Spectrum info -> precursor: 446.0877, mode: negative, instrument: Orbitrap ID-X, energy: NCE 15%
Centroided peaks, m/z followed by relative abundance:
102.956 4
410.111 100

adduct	[M+Cl]-
formula	C19H23ClFN3O2S
smiles	CN1CCN(C(CNS(=O)(=O)c2ccc(Cl)cc2)c2ccc(F)cc2)CC1
